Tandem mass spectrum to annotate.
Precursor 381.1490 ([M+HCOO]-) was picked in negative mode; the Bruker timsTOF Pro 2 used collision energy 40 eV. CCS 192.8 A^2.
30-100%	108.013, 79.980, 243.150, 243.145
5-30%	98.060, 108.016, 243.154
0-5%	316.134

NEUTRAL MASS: 336.1508
FRAGMENTS: 243.150 C15H19N2O-; 108.013 C2H6NO2S-; 98.060 C5H8NO-; 79.980 H2NO2S-
FORMULA: C17H24N2O3S
NAME: N-(2,3-dihydro-1H-inden-1-yl)-1-(ethanesulfonyl)piperidine-4-carboxamide
SMILES: c1cccc2c1C(NC(=O)C1CCN(S(=O)(=O)CC)CC1)CC2
